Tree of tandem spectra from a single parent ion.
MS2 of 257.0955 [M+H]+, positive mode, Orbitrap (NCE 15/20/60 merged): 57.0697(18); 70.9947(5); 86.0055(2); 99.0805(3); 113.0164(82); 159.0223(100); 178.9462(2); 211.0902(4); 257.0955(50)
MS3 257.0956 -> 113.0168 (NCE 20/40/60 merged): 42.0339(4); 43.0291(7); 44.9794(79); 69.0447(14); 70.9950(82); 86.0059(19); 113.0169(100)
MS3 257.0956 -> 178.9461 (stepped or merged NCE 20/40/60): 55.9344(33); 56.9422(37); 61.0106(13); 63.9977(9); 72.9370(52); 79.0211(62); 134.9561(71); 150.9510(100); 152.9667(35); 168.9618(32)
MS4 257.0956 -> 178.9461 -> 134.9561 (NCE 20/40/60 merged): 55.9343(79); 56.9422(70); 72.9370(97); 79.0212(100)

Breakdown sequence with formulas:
C11H17N2O3S+ -(C7H12O3)-> C4H5N2S+
Formula	C11H16N2O3S
Smiles	CC(C)(C)CC(=O)Nc1nc(CC(=O)O)cs1
